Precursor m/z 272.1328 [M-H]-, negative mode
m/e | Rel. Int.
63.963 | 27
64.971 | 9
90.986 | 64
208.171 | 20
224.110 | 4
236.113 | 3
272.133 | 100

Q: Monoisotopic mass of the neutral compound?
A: 273.1399
Q: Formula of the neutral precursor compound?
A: C13H23NO3S
Q: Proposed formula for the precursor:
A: C13H22NO3S-
Q: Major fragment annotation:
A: 208.171 C13H22NO-; 90.986 C2H3O2S-; 64.971 HO2S-; 63.963 O2S-
Q: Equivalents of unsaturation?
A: 3
Q: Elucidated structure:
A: O=C(NC1CCCCCCC1)C1CCS(=O)(=O)C1
Q: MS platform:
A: Bruker timsTOF Pro 2
Q: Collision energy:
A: 20/40/60 eV combined
Q: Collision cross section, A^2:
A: 167.9
